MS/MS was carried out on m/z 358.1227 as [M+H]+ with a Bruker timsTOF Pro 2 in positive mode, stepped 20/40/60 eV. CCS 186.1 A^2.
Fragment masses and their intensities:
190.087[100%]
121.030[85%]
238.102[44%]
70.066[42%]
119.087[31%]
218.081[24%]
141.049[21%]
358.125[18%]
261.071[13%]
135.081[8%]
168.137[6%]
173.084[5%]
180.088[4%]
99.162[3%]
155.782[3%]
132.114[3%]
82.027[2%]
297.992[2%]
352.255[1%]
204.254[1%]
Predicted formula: C18H19N3O3S
Tentative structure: c1(NC(=O)C2CCCN2C(=O)c2ccccc2O)nc(C2CC2)cs1
